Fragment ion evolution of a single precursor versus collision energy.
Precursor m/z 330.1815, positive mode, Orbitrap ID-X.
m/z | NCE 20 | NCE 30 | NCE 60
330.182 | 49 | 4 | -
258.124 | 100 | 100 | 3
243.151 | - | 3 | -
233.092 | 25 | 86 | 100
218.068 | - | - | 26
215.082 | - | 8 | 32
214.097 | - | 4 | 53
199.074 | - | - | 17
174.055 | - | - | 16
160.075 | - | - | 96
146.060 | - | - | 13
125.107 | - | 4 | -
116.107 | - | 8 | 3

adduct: [M+H]+
fragments: 258.124 C14H16N3O2+, 215.082 C12H11N2O2+, 214.097 C12H12N3O+, 199.074 C11H9N3O+
formula: C18H23N3O3
smiles: COc1cccc(-c2nc(C(=O)N3CCOCC3(C)C)c(C)[nH]2)c1
